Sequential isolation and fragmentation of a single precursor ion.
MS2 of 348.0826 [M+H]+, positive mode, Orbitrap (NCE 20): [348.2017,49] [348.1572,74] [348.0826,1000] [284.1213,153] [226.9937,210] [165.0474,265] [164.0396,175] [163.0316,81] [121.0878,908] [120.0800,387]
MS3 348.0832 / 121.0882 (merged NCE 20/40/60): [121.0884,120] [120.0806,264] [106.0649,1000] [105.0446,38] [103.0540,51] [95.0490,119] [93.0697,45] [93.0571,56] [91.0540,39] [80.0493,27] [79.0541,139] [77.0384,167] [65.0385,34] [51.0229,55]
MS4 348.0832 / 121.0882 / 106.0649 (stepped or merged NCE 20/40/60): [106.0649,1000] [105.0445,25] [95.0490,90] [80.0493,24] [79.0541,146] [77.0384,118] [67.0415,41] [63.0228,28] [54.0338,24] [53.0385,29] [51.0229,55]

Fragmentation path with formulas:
C16H18N3O2S2+, minus C8H7N2O2S2 gives C8H11N+, minus CH3 gives C7H8N+
1. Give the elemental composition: C16H17N3O2S2
2. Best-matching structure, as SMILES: CCc1ccc(NS(=O)(=O)c2cc(-c3ccn[nH]3)sc2C)cc1
